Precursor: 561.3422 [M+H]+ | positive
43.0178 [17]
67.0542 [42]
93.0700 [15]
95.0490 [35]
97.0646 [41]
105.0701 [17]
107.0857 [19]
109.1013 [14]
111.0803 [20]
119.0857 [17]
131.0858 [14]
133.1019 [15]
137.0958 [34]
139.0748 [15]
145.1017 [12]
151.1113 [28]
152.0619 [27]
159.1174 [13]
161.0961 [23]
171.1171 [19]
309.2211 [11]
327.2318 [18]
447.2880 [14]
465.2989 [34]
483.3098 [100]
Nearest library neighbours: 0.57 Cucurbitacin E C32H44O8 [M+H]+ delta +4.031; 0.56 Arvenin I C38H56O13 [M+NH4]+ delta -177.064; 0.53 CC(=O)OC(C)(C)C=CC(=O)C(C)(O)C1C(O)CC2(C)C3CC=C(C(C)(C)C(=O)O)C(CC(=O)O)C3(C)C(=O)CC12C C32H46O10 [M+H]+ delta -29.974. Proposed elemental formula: C32H48O8. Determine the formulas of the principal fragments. 483.3098 C30H43O5+; 97.0646 C6H9O+; 67.0542 C5H7+. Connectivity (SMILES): CC(=O)OC(C)(C)C=CC(=O)C(C)(O)C1C(O)CC2(C)C3CC=C4C(CC(O)C(O)C4(C)C)C3(C)C(=O)CC12C. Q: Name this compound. CUCURBITACIN Q1. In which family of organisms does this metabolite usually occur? Elaeocarpaceae. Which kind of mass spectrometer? Orbitrap ID-X, MSn scans merged into one pseudo-MS2. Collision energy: stepped or merged NCE 20/30/40/60.
